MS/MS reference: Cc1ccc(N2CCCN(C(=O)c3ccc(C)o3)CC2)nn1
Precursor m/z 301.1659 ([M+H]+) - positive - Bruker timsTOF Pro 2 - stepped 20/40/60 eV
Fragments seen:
Abundant:
301.167 [C16H21N4O2+]
Less abundant:
109.029 [C6H5O2+], 122.070 [C6H8N3+], 148.089 [C8H10N3+], 166.087 [C9H12NO2+], 219.125 [C11H15N4O+], 220.130
Ion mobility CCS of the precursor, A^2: 235.4
